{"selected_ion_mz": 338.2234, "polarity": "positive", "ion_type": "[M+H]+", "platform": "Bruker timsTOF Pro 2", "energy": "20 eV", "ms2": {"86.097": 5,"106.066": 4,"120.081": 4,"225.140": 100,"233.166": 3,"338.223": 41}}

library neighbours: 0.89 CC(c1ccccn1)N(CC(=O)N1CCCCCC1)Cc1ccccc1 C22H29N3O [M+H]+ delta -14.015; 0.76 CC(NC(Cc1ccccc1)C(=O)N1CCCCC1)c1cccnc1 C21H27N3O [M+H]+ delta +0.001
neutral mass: 337.2154
formula: C21H27N3O
fragments: 233.166 C14H21N2O+; 225.140 C15H17N2+; 120.081 C8H10N+; 106.066 C7H8N+; 86.097 C5H12N+
diagnostic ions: 120.081 = phenylalanine immonium
smiles: CC(NC(Cc1ccccc1)C(=O)N1CCCCC1)c1ccncc1
